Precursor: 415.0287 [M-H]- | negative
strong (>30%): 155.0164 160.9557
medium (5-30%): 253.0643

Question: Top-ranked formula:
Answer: C17H18Cl2N2O4S
Question: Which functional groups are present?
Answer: amide; sulfonamide; benzene ring; aryl chloride
Question: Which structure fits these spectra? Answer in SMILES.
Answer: Cc1ccc(S(=O)(=O)NNC(=O)CCCOc2ccc(Cl)cc2Cl)cc1
Question: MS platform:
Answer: Orbitrap ID-X
Question: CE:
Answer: 20% (normalized)
